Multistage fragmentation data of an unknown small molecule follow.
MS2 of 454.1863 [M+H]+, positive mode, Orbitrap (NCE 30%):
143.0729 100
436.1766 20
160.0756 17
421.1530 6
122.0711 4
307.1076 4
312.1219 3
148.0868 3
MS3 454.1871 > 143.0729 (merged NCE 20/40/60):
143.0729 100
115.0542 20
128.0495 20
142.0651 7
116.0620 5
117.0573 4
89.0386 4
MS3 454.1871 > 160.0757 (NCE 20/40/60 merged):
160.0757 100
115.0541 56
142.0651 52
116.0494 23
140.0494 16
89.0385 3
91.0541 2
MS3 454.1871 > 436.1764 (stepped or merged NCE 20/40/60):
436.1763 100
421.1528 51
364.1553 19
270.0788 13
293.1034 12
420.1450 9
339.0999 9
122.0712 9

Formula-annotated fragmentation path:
C26H24N5O3+ -(C16H15N4O3)-> C10H9N+
C26H24N5O3+ -(C16H14N4O2)-> C10H10NO+
C26H24N5O3+ -(H2O)-> C26H22N5O2+
FORMULA	C26H23N5O3
SMILES	c1(OC)ccc(NC(=O)c2cc(C)nc3cc(C)nn23)cc1OCc1ccc2ccccc2n1
